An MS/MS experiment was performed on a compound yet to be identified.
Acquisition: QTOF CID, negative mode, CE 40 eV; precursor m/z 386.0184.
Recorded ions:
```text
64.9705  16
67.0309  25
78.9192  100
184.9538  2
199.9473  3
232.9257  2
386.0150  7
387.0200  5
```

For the [M-H]- case the neutral comes to 386.0184 + 1.0073 = 387.0257 Da.
Allowing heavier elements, C14H18BrN3O3S fits at +1.2 ppm (RDBE 7).
Formulas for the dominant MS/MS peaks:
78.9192 Br-, loss of C14H17N3O3S; bromide
67.0309 C3H3N2-, loss of C11H14BrNO3S
64.9705 HO2S-, loss of C14H16BrN3O
With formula C14H18BrN3O3S, the structure that explains the spectrum is COc1cc(C)c(Br)cc1S(=O)(=O)NCCCn1ccnc1.
